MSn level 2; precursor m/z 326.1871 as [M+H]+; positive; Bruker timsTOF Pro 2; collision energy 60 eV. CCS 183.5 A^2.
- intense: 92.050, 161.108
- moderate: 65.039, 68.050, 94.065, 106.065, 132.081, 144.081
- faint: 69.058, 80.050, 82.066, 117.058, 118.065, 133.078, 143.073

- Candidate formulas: C14H26F3N3S (-0.4 ppm), C13H29Cl2N5 (-0.5 ppm), C19H23N3O2 (+2.4 ppm), C11H28ClN7S (-5.3 ppm); 28 CHNOPSFCl formulas within 10 ppm
- Give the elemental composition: C19H23N3O2
- Fragment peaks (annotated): 161.108 C10H13N2+, 144.081 C10H10N+, 132.081 C9H10N+, 106.065 C7H8N+, 94.065 C6H8N+, 92.050 C6H6N+, 68.050 C4H6N+, 65.039 C5H5+
- Predicted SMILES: COc1ccc(C)cc1NC(=O)C1CCCN1Cc1ccccn1
